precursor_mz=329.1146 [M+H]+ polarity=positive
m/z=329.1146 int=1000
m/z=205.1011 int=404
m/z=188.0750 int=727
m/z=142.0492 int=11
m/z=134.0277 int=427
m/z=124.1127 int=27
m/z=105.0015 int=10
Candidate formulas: C10H13F5N6O (+0.7 ppm), C12H19F3N2O3S (+1.4 ppm), C20H21ClS (+6.3 ppm), C20H18F2S (-7.3 ppm), C18H17FN2OS (+8.4 ppm); 65 CHNOPSFCl formulas within 10 ppm
Which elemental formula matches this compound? C12H19F3N2O3S
Structural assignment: O=C(CCC(F)(F)F)NC1CCN(S(=O)(=O)C2CC2)CC1
Instrument: Bruker timsTOF Pro 2
CE: 20 eV
CCS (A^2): 162.6
